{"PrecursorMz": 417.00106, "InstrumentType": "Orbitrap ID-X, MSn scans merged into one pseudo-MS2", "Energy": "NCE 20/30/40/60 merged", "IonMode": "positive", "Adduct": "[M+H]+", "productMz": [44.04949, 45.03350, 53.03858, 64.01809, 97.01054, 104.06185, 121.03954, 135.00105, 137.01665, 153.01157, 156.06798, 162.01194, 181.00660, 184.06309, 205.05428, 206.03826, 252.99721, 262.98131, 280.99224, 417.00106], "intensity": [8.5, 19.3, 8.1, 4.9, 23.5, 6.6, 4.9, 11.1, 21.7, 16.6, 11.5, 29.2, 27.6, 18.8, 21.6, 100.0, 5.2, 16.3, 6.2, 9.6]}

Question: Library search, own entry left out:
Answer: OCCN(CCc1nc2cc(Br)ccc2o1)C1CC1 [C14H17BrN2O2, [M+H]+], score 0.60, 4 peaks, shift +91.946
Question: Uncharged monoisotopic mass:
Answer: 415.9943
Question: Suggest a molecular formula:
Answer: C17H13BrN4O2S
Question: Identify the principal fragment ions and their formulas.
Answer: 262.98131 C11H8BrN2O+; 206.03826 C9H8N3OS+; 205.05428 C9H9N4S+; 184.06309 C11H8N2O+; 162.01194 C7H4N3S+; 156.06798 C10H8N2+; 137.01665 C6H5N2S+; 135.00105 C6H3N2S+
Question: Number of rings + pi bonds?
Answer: 13
Question: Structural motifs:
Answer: amide, lactam, benzene ring, pyridine, piperazine, thiazole, aryl bromide
Question: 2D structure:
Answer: O=C1NCCN(C(=O)c2nc3cccnc3s2)C1c1cccc(Br)c1
Question: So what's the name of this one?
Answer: 3-(3-bromophenyl)-4-{[1,3]thiazolo[5,4-b]pyridine-2-carbonyl}piperazin-2-one
